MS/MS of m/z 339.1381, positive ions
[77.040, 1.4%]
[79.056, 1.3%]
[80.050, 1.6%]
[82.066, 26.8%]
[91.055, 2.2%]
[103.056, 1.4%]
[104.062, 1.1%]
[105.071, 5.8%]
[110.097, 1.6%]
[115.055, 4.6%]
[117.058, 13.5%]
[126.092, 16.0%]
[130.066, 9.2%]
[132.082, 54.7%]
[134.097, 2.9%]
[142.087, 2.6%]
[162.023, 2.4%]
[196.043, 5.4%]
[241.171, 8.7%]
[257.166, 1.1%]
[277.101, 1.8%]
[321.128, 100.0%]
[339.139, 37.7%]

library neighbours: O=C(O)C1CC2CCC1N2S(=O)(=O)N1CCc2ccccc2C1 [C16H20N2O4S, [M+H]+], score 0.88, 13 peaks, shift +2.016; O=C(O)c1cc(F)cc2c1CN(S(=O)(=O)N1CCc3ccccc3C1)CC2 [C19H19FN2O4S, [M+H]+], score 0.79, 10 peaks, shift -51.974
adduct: [M+H]+
formula: C16H22N2O4S
smiles: O=C(O)CCC1CCN(S(=O)(=O)N2CCc3ccccc3C2)C1
instrument: Bruker timsTOF Pro 2
collision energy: stepped 20/40/60 eV
ccs: 170.3
